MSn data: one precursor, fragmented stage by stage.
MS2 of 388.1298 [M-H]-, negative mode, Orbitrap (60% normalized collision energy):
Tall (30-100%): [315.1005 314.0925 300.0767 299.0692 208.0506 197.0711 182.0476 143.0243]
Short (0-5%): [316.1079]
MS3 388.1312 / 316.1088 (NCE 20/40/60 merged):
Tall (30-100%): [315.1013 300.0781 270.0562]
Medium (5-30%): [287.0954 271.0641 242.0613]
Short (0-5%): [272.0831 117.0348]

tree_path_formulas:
C22H18N3O4-, minus C3H4O2 gives C19H14N3O2-
{"formula": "C22H19N3O4", "smiles": "CCOc1ccc(-c2[nH]nc3nc(-c4cccc(OC)c4)cc(C(=O)O)c23)cc1"}
